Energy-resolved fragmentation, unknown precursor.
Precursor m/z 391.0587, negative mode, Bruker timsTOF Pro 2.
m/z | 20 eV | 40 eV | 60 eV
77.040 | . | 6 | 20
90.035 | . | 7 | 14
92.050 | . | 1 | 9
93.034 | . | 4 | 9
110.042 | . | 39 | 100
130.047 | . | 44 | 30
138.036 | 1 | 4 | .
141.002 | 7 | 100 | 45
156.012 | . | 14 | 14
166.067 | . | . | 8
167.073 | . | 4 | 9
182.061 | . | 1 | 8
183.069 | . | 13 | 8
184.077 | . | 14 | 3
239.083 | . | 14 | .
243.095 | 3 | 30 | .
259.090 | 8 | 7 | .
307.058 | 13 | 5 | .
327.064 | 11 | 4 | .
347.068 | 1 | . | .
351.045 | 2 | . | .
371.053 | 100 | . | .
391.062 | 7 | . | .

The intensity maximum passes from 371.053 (C15H13F2N2O5S-) at low energy to 110.042 (C6H5FN-) at high energy.
Question: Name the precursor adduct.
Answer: [M-H]-
Question: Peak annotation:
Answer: 371.053 C15H13F2N2O5S-, 156.012 C6H6NO2S-, 141.002 C6H5O2S-, 130.047 C6H6F2N-, 110.042 C6H5FN-, 90.035 C6H4N-, 77.040 C6H5-
Question: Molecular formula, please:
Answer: C15H15F3N2O5S
Question: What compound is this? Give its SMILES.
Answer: O=C(O)c1ccc(S(=O)(=O)NCC(=O)N2CC=C(C(F)(F)F)CC2)cc1
Question: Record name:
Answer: 4-({2-oxo-2-[4-(trifluoromethyl)-1,2,3,6-tetrahydropyridin-1-yl]ethyl}sulfamoyl)benzoic acid
